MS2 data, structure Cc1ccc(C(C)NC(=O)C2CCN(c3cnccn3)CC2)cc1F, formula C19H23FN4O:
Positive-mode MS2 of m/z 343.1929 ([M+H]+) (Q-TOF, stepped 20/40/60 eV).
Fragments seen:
30-100%: 137.0770 [C9H10F+]	343.1933 [C19H24FN4O+]
5-30%: 115.0550	190.0982 [C10H12N3O+]	117.0706	108.0566	207.1246 [C10H15N4O+]	162.1034
Collision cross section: 173.6
